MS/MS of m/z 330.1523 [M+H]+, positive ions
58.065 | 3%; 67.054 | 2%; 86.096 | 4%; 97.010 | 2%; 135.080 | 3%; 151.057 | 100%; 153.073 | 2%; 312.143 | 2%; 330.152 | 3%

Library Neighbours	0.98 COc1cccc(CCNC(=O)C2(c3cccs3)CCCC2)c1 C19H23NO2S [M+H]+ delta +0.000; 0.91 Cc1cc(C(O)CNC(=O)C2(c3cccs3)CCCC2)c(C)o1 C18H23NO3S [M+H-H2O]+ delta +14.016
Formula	C19H23NO2S
Fragments	86.096 C5H12N+
Smiles	Cc1ccc(-c2ccc(S(=O)(=O)N3CCCCCC3)cc2)cc1
Instrument	Orbitrap ID-X
Collision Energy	30% (normalized)
